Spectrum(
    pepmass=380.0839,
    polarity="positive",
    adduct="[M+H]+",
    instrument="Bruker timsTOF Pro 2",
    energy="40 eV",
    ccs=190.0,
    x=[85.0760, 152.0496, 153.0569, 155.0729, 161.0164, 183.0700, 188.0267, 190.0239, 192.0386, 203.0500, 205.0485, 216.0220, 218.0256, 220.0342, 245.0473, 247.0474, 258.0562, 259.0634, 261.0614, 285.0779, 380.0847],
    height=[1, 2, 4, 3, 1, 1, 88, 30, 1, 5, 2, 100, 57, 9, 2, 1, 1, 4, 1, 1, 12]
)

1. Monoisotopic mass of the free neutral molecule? 379.0757
2. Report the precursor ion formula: C17H19ClN3O3S+
3. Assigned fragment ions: 259.0634 C14H12ClN2O+; 188.0267 C11H7ClN+
4. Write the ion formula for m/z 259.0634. C14H12ClN2O+
5. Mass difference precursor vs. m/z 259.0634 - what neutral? C3H7NO2S
6. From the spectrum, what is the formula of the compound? C17H18ClN3O3S
7. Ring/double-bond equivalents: 10
8. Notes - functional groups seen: amide, sulfonamide, benzene ring, pyridine, pyrrolidine, aryl chloride
9. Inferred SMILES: CS(=O)(=O)NC1CCN(C(=O)c2cncc(-c3ccc(Cl)cc3)c2)C1
10. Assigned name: N-{1-[5-(4-chlorophenyl)pyridine-3-carbonyl]pyrrolidin-3-yl}methanesulfonamide
